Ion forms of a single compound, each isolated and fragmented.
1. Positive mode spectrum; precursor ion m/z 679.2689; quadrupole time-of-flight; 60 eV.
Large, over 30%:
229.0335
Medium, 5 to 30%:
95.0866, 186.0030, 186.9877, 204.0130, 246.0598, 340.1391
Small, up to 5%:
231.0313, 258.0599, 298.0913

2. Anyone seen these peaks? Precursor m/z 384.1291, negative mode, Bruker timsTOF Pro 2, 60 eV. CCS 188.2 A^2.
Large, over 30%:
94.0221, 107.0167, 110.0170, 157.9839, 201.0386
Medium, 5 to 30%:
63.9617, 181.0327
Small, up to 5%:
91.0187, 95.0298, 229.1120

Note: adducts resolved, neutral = 339.1308 from 679.2689 as [2M+H]+; 339.1309 from 384.1291 as [M+HCOO]-.
Formula: C17H22FNO3S
Fragments: from the [M+HCOO]- precursor, 201.0386 C9H10FO2S-, 181.0327 C9H9O2S-, 157.9839 C6H3FO2S-, 107.0167 C3H7O2S-, 94.0221 C6H3F-
Smiles: C1=CCCC(CNC(=O)c2cc(S(=O)(=O)C(C)C)ccc2F)C1
